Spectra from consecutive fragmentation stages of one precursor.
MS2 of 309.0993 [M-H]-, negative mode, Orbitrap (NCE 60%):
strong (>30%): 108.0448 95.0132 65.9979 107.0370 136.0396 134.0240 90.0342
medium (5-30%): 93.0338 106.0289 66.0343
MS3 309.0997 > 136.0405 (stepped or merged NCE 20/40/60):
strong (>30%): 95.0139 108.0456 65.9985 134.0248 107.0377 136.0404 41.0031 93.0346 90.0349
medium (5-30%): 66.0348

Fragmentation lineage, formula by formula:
C16H13N4O3- -(C9H7N3O)-> C7H6NO2-
Q: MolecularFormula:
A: C16H14N4O3
Q: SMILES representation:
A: O1COc2ccc(NC(=O)NCc3cnn4ccccc34)cc21
